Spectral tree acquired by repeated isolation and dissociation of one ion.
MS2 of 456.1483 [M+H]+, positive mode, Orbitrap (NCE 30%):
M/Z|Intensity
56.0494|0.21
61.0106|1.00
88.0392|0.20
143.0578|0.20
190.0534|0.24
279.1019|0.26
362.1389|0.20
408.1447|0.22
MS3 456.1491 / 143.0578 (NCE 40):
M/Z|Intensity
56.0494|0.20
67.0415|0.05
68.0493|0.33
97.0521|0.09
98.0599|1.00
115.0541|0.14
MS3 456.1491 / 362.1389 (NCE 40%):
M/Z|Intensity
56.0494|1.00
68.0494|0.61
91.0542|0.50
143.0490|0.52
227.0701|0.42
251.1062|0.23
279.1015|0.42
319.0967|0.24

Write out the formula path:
C24H26NO6S+, minus C18H17O3S gives C6H9NO3+
C24H26NO6S+, minus C2H6O2S gives C22H20NO4+
Formula: C24H25NO6S. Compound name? EiM07-17099. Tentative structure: CSCCC(NC(=O)COc1ccc2c(C)c(Cc3ccccc3)c(=O)oc2c1)C(=O)O.
